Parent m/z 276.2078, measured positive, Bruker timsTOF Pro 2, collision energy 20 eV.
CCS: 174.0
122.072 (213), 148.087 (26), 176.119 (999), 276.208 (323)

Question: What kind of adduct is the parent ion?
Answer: [M+H]+
Question: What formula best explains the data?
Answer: C16H25N3O
Question: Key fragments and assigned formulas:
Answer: 176.119 C10H14N3+, 122.072 C6H8N3+
Question: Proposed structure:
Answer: Cc1ccnc(N2CCC(OCC3CCCC3)CC2)n1
